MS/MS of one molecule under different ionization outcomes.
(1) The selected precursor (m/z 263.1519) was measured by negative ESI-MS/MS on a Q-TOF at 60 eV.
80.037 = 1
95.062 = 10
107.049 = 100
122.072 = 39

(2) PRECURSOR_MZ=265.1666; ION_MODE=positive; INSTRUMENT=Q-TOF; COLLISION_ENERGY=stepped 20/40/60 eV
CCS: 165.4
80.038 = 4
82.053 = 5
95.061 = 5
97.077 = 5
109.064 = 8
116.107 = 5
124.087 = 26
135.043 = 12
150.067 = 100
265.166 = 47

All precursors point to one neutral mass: 264.1592 from 263.1519 as [M-H]-, 264.1593 from 265.1666 as [M+H]+.
Formula: C13H20N4O2
Fragments: from the [M+H]+ precursor, 150.067 C7H8N3O+; 124.087 C6H10N3+; 109.064 C7H9O+; 97.077 C5H9N2+; 95.061 C5H7N2+
Smiles: CCc1ncc(NC(=O)NC2CCOC2(C)C)cn1
Name: 3-(2,2-dimethyloxolan-3-yl)-1-(2-ethylpyrimidin-5-yl)urea
